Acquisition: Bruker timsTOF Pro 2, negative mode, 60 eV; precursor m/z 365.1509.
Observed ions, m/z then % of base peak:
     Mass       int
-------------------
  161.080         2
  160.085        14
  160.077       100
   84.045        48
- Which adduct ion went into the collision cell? [M-H]-
- Proposed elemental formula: C21H22N2O4
- Contained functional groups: ester, amide, lactam, benzene ring
- Output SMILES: CC(NC(=O)COC(=O)c1cccc(N2CCCC2=O)c1)c1ccccc1
